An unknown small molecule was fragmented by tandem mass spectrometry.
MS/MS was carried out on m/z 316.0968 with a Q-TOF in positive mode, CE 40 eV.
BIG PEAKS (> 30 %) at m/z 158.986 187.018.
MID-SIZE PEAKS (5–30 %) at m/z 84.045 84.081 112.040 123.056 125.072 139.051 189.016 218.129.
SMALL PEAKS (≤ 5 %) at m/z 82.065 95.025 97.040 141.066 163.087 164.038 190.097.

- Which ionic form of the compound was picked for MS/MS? [M+H]+
- Which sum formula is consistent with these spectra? C12H17N3O5S
- Structure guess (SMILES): O=C(O)C1CCCN(S(=O)(=O)c2cnn3c2OCCC3)C1
